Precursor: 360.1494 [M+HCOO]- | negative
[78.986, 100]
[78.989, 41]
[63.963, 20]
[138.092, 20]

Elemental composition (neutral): C15H25NO4S. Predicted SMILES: CCc1noc(C)c1CS(=O)(=O)CC1(O)CCC(C)CC1. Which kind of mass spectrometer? Bruker timsTOF Pro 2. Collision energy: stepped 20/40/60 eV. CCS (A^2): 183.1.
